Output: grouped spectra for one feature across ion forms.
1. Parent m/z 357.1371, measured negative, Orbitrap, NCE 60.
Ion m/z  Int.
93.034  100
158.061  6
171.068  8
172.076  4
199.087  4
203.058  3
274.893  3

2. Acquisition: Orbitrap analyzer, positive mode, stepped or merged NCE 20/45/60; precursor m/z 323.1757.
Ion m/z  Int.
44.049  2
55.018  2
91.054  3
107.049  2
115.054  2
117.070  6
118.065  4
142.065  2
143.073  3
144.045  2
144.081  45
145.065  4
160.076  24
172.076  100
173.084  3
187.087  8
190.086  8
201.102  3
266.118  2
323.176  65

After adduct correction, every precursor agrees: 322.1677 from 357.1371 as [M+Cl]-; 322.1684 from 323.1757 as [M+H]+.
Q: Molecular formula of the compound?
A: C20H22N2O2
Q: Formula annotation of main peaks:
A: from the [M+H]+ precursor, 187.087 C11H11N2O+; 172.076 C11H10NO+; 160.076 C10H10NO+; 144.081 C10H10N+; 117.070 C9H9+
Q: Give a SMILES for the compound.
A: Cc1ccc2[nH]c(CNCCCOc3ccccc3)cc(=O)c2c1
